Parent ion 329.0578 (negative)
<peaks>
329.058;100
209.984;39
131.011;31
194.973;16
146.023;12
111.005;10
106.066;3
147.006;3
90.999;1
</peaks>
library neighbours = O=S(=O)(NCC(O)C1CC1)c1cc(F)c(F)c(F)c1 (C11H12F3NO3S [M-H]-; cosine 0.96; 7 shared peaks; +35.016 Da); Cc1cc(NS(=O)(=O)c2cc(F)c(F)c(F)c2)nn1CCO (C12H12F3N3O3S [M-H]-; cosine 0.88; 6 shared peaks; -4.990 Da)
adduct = [M-H]-
neutral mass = 330.0650
candidate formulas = C14H13F3N2O2S (+0.3 ppm), C13H21Cl2FO2S (+8.3 ppm), C9H14N8O2S2 (-9.2 ppm); 98 CHNOPSFCl formulas within 10 ppm
formula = C14H13F3N2O2S
rdbe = 8
groups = sulfonamide; benzene ring; pyridine; aryl fluoride
smiles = Cc1ccc(CCNS(=O)(=O)c2cc(F)c(F)c(F)c2)cn1
instrument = Bruker timsTOF Pro 2
collision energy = stepped 20/40/60 eV
ccs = 169.1
